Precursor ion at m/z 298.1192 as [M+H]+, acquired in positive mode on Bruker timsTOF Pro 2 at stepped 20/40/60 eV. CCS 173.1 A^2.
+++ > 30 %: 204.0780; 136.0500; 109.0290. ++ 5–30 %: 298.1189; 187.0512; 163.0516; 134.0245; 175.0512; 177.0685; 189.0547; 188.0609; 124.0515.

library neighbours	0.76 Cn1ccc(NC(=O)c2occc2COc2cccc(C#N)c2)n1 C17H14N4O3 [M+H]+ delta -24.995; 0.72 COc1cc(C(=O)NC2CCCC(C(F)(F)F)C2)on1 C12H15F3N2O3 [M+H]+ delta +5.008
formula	C16H15N3O3
fragments	204.0780 C10H10N3O2+, 187.0512 C10H7N2O2+, 109.0290 C6H5O2+
name	N-(1-methyl-1H-pyrazol-4-yl)-3-(phenoxymethyl)furan-2-carboxamide
smiles	c1nn(C)cc1NC(=O)c1occc1COc1ccccc1
